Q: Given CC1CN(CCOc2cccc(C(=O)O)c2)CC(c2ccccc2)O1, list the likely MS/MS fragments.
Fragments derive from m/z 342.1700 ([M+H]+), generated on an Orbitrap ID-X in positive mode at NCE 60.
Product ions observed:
158.0965: 0.09 [C11H12N+] / 144.0810: 0.10 [C10H10N+] / 132.0808: 0.30 [C9H10N+] / 130.0652: 0.13 [C9H8N+] / 128.0620: 0.09 [C10H8+] / 118.0652: 0.06 [C8H8N+] / 117.0698: 0.21 [C9H9+] / 117.0573: 0.07 [C8H7N+] / 115.0541: 0.07 [C9H7+] / 105.0698: 0.21 [C8H9+] / 103.0541: 0.12 [C8H7+] / 91.0541: 0.30 [C7H7+] / 72.0805: 1.00 [C4H10N+] / 70.0649: 0.07 [C4H8N+] / 59.0491: 0.09 [C3H7O+] / 44.0493: 0.06 [C2H6N+]
